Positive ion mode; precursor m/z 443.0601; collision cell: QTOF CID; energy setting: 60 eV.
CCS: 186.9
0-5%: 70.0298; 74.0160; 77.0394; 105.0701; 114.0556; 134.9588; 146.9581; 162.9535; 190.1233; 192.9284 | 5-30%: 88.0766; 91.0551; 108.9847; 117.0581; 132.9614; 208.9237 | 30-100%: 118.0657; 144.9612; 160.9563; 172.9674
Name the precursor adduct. [M+H]+. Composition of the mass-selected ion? C19H21Cl2N2O4S+. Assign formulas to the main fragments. 208.9237 C6H3Cl2O2S+; 190.1233 C12H16NO+; 144.9612 C6H3Cl2+; 118.0657 C8H8N+; 117.0581 C8H7N+; 108.9847 C6H2Cl+; 91.0551 C7H7+; 88.0766 C4H10NO+. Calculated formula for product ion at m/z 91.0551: C7H7+. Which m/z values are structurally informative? 91.0551 = benzyl/tropylium. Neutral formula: C19H20Cl2N2O4S. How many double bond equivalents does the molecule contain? 10. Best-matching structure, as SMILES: O=C(C(Cc1ccccc1)NS(=O)(=O)c1c(Cl)cccc1Cl)N1CCOCC1.
